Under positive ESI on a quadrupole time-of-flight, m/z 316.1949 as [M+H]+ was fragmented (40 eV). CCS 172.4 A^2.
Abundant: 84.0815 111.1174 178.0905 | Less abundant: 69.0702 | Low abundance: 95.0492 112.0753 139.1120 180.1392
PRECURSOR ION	C16H30NO3S+
FORMULA	C16H29NO3S
RDBE	3
SMILES	CCS(=O)(=O)C1CCN(C(=O)C2(C)CCCCCC2)CC1
